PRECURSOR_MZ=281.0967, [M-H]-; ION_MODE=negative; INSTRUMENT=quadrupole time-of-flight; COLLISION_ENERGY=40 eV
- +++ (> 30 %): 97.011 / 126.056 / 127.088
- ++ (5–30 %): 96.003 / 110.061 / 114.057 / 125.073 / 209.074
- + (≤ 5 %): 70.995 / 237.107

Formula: C13H18N2O3S
Smiles: Cc1ccsc1CNC(=O)CN1CCCC1C(=O)O
